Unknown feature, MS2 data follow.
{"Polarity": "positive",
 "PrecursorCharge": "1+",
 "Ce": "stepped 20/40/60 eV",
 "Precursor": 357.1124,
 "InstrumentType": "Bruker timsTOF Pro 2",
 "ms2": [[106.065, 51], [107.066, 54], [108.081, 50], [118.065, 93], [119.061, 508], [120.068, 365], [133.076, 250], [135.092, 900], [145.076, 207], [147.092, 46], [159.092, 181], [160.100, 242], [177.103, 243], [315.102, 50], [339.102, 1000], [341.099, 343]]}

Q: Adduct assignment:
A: [M+H]+
Q: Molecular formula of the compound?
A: C18H17ClN4O2
Q: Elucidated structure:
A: c1cccc(N(C)C(C)=O)c1NCc1nc(-c2cccc(Cl)c2)no1
